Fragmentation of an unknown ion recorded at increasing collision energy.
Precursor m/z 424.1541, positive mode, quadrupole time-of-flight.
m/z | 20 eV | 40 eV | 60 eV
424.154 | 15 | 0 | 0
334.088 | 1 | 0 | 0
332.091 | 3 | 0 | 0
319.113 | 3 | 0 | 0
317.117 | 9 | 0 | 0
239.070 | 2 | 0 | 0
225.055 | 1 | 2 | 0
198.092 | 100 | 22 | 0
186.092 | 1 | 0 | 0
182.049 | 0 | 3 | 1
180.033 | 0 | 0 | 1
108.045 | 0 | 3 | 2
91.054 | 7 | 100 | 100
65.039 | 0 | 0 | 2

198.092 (C13H12NO+) rules the low-energy spectrum, and 91.054 (C7H7+) rules the high-energy one.
Q: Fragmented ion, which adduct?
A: [M+H]+
Q: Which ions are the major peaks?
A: 198.092 C13H12NO+; 91.054 C7H7+
Q: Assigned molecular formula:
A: C22H22ClN5O2
Q: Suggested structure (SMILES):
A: O=C(NCc1cccnc1OCc1ccccc1)c1nc(N2CCCC2)ncc1Cl
Q: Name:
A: N-{[2-(benzyloxy)pyridin-3-yl]methyl}-5-chloro-2-(pyrrolidin-1-yl)pyrimidine-4-carboxamide
